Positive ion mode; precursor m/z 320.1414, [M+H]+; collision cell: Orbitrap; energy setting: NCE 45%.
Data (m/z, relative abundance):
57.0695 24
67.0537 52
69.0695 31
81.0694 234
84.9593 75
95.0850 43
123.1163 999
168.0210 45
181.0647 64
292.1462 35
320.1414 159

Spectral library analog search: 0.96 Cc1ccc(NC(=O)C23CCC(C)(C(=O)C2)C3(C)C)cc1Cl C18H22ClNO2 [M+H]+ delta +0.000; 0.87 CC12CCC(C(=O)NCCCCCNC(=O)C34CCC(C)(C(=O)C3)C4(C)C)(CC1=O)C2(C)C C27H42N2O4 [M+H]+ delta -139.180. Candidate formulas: C9H24ClFN5O2P (+0.3 ppm), C18H22ClNO2 (+0.7 ppm), C8H20ClF2N7O2 (+1.9 ppm), C16H18FN3O3 (+2.8 ppm); 21 CHNOPSFCl formulas within 5 ppm. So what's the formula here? C18H22ClNO2. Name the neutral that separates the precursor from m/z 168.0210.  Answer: C10H16O. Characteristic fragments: 57.0695 = butyl cation. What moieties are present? amide, ketone, benzene ring, aryl chloride. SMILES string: Cc1c(Cl)cccc1NC(=O)C12CCC(C)(C(=O)C1)C2(C)C.
